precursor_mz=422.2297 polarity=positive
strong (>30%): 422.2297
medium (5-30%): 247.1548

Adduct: [M+H]+
Neutral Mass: 421.2226
Formula: C22H27N7O2
Precursor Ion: C22H28N7O2+
Smiles: Cc1nc2c(C(=O)NC3CCCN(c4cc(N5CCOCC5)ncn4)C3)cccc2[nH]1
Instrument: Orbitrap ID-X
Collision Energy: 20% (normalized)
